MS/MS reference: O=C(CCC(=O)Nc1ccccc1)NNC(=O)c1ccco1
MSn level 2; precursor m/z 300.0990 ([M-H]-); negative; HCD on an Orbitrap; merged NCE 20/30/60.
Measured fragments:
41.9980|0.11 57.0088|0.16 67.0184|0.03 92.0500|0.23 98.0242|0.51 125.0352|1.00 146.0605|0.32 174.0557|0.69 207.0408|0.92 300.0983|0.53
